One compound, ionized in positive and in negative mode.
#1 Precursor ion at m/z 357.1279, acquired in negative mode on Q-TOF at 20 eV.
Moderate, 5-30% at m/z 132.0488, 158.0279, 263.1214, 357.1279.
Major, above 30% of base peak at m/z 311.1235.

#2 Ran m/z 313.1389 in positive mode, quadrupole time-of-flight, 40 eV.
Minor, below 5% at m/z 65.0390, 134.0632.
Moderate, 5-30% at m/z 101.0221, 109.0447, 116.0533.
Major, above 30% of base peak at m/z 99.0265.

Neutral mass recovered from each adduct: 312.1297 from 357.1279 as [M+HCOO]-, 312.1316 from 313.1389 as [M+H]+.
- What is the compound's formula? C15H21FN2O2S
- What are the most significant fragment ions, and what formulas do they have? from the [M+HCOO]- precursor, 311.1235 C15H20FN2O2S-, 263.1214 C14H19N2OS-, 158.0279 C6H8NO2S-, 132.0488 C5H10NOS-
- Connectivity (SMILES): O=C(NCCCc1cccc(F)c1)NCC1(O)CCSC1
